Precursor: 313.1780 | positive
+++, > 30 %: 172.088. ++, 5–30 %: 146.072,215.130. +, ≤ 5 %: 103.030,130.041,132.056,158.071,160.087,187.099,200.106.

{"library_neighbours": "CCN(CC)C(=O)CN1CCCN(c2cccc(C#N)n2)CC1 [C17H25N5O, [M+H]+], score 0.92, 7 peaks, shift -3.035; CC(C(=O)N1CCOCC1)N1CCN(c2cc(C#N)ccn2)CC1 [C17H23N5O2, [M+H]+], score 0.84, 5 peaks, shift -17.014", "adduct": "[M+H]+", "candidate_formulas": "C13H29O6P (+1.8 ppm), C16H20N6O (+2.8 ppm), C15H25ClN4O (-3.1 ppm), C12H28N2O5S (-3.7 ppm), C20H24O3 (-5.8 ppm); 31 CHNOPSFCl formulas within 10 ppm", "formula": "C16H20N6O", "fragments": "215.130 C12H15N4+, 172.088 C10H10N3+, 160.087 C9H10N3+, 146.072 C8H8N3+", "rdbe": "10", "smiles": "CCc1nnc(CN2CCCN(c3ncccc3C#N)CC2)o1", "instrument": "Bruker timsTOF Pro 2", "collision_energy": "40 eV", "ccs": "173.2"}
